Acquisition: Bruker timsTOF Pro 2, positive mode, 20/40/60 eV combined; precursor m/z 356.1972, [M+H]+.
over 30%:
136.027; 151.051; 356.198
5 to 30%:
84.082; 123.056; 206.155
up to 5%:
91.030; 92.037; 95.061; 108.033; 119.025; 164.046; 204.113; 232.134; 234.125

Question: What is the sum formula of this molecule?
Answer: C20H25N3O3
Question: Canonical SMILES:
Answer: COc1ncccc1NC(=O)N1CCC(Oc2c(C)cccc2C)CC1
